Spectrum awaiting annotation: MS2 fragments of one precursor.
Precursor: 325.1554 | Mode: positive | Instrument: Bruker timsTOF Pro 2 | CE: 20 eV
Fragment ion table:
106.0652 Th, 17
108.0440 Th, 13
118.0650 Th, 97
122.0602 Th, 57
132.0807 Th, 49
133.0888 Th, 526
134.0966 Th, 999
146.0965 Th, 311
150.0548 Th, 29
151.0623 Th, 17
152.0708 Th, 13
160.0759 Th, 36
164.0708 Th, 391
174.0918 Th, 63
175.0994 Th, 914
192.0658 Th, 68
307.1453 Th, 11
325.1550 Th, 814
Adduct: [M+H]+
Precursor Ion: C19H21N2O3+
Formula: C19H20N2O3
Smiles: c1cccc2c1N(C(=O)COc1ccc(NC(C)=O)cc1)C(C)C2
